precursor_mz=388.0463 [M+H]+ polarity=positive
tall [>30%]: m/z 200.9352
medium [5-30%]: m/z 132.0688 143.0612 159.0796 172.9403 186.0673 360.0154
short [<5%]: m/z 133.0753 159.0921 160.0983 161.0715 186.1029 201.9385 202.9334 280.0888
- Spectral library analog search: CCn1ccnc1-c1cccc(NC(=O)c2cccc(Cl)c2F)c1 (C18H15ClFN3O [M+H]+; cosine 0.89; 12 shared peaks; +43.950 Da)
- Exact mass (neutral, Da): 387.0383
- Candidate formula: C18H15BrFN3O
- What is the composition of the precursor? C18H16BrFN3O+
- Annotate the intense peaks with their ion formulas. 200.9352 C7H3BrFO+; 186.0673 C10H8N3O+; 172.9403 C6H3BrF+
- Proposed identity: 2-bromo-N-[3-(1-ethyl-1H-imidazol-2-yl)phenyl]-6-fluorobenzamide
- Structure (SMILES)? CCn1ccnc1-c1cccc(NC(=O)c2c(F)cccc2Br)c1
- MS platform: Bruker timsTOF Pro 2
- Which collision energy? 60 eV
- CCS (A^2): 184.1
